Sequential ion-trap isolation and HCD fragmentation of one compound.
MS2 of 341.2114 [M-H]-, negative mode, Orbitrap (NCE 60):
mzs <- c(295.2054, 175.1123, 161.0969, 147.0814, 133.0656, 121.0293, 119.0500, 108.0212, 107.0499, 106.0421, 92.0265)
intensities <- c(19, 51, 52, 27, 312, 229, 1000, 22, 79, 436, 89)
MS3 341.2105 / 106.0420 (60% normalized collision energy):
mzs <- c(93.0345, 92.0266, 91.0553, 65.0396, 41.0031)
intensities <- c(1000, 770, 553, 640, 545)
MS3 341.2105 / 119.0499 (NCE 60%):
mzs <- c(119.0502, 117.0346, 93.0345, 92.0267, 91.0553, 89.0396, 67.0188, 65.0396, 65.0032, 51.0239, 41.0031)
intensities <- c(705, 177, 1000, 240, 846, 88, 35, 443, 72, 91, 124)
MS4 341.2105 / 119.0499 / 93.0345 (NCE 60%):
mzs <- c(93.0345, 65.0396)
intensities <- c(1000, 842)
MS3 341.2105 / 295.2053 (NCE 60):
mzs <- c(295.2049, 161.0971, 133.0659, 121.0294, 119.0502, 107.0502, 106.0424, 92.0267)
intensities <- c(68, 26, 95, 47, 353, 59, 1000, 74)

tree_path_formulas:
C22H29O3-, minus C15H23O2 gives C7H6O-
C22H29O3-, minus C14H22O2 gives C8H7O-, minus C2H2 gives C6H5O-
C22H29O3-, minus CH2O2 gives C21H27O-
Question: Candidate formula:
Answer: C22H30O3
Question: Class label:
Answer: Benzene and substituted derivatives / Benzoic acids and derivatives
Question: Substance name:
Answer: 2-Hydroxy-6-pentadeca-8,11,14-trienylbenzoic acid
Question: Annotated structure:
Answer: C=CCC=CCC=CCCCCCCCc1cccc(O)c1C(=O)O
